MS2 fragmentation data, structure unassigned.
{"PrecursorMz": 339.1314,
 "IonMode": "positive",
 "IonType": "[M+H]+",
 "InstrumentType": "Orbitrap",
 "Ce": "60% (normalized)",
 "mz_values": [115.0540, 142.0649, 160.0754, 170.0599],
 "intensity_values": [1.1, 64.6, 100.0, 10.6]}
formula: C17H17F3N2O2
groups: amide, alcohol, benzene ring, pyridine, piperidine, trifluoromethyl
smiles: O=C(Cc1cccc2cccnc12)N1CCC(O)(C(F)(F)F)CC1
